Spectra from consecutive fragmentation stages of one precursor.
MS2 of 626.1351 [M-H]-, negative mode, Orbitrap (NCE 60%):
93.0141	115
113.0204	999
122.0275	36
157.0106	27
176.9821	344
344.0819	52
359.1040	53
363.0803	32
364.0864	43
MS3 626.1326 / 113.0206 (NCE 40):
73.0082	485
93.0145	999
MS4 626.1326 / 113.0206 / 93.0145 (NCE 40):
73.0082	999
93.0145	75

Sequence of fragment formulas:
C29H26F2N5O5S2-, minus C23H23N5O5S2 gives C6H3F2-, minus FH gives C6H2F-
formula	C29H27F2N5O5S2
smiles	c1c(-c2ccc3nccc(C#CCN4CCN(S(C)(=O)=O)CC4)c3c2)cnc(OC)c1NS(=O)(=O)c1ccc(F)cc1F
